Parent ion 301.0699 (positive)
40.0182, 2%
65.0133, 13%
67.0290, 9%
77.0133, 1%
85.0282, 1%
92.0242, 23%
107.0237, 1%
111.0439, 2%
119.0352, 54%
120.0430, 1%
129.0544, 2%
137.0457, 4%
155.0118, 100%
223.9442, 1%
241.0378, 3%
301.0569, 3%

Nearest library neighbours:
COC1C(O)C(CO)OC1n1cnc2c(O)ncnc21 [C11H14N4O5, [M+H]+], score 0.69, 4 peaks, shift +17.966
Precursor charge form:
[M+H]+
Which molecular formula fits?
C11H13ClN4O4
What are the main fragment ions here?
155.0118 C5H4ClN4+, 119.0352 C5H3N4+
How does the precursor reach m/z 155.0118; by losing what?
C6H10O4
SMILES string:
C1(n2cnc3c(Cl)ncnc32)OC(CO)C(O)C1(C)O
Which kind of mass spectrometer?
Orbitrap ID-X, MSn scans merged into one pseudo-MS2
CE:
merged NCE 20/30/40/60
